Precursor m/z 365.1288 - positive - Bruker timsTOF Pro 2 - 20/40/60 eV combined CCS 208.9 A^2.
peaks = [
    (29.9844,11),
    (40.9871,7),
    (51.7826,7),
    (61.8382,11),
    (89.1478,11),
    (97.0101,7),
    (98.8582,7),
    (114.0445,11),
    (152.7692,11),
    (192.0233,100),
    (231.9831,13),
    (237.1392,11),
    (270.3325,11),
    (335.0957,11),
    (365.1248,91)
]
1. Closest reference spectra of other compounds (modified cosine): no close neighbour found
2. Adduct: [M+H]+
3. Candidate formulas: C16H20N4O4S (+2.7 ppm), C14H25ClF3O3P (+9.1 ppm), C13H28Cl2FN2O2P (-9.4 ppm); 113 CHNOPSFCl formulas within 10 ppm
4. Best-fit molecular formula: C16H20N4O4S
5. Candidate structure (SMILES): Cc1nc(-c2cnn(C)c2)sc1C(=O)N(CC(=O)O)C1CCOCC1
